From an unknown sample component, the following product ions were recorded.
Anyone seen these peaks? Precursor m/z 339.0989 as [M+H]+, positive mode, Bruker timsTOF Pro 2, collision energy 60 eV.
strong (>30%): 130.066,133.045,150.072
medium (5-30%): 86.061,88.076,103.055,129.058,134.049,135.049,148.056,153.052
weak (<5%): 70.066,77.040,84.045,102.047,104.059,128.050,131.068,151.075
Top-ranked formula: C13H17F3N2O3S
Resolved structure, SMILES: O=S(=O)(NCCc1ccccc1C(F)(F)F)N1CCOCC1
